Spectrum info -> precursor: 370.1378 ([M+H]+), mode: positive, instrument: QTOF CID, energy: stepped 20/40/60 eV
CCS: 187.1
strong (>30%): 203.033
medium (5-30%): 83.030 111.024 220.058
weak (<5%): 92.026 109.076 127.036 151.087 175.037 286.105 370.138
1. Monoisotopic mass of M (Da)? 369.1300
2. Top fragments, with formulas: 220.058 C9H9F3NO2+, 203.033 C9H6F3O2+, 83.030 C2H5F2O+
3. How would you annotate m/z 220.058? C9H9F3NO2+
4. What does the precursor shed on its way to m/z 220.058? C8H10N2O
5. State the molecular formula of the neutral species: C17H18F3N3O3
6. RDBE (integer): 9
7. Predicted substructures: amide, benzene ring, trifluoromethyl
8. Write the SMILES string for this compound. Cc1nc(C2(NC(=O)c3ccc(OCC(F)(F)F)cc3)CCCC2)no1
